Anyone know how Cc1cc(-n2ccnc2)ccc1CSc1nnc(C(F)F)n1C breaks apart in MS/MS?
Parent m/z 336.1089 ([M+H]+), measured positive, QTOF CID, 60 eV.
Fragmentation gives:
<pre>
> 77.039 -- 8
> 78.047 -- 46
> 103.055 -- 51
> 104.062 -- 41
> 117.058 -- 12
> 130.066 -- 55
> 132.081 -- 11
> 143.074 -- 6
> 144.069 -- 11
> 144.082 -- 18
> 145.085 -- 11
> 156.069 -- 17
> 157.077 -- 50
> 159.092 -- 21
> 169.077 -- 12
> 170.084 -- 7
> 171.092 -- 85
> 172.100 -- 100
> 201.049 -- 19
> 203.064 -- 36
</pre>
